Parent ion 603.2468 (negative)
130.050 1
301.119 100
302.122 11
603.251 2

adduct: [2M-H]-
neutral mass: 302.1267
formula: C16H18N2O4
fragments: 301.119 C16H17N2O4-
rdbe: 9
smiles: Cc1cccc2[nH]cc(CC(=O)N3CCOC(C(=O)O)C3)c12
name: 4-[2-(4-methyl-1H-indol-3-yl)acetyl]morpholine-2-carboxylic acid
instrument: Bruker timsTOF Pro 2
collision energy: 20 eV
ccs: 231.6
